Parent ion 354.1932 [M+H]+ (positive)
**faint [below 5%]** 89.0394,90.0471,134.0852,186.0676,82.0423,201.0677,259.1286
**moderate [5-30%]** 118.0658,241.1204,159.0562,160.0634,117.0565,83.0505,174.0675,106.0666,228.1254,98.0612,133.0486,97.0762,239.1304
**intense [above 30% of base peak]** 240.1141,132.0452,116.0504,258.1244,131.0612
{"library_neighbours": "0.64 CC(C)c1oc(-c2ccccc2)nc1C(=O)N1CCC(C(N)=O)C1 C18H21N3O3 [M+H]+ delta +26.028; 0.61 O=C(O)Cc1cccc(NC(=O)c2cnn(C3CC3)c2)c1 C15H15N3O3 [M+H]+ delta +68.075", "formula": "C19H23N5O2", "fragments": "258.1244 C14H16N3O2+; 240.1141 C14H14N3O+; 159.0562 C9H7N2O+; 131.0612 C8H7N2+; 83.0505 C5H7O+", "groups": "primary amine, benzene ring, pyrazole", "smiles": "Cc1cc(C)n(Cc2ccc(-c3noc(C4OCCC4CN)n3)cc2)n1", "name": "1-[(2S,3S)-2-(3-{4-[(3,5-dimethyl-1H-pyrazol-1-yl)methyl]phenyl}-1,2,4-oxadiazol-5-yl)oxolan-3-yl]methanamine", "instrument": "Bruker timsTOF Pro 2", "collision_energy": "40 eV", "ccs": "196.3"}
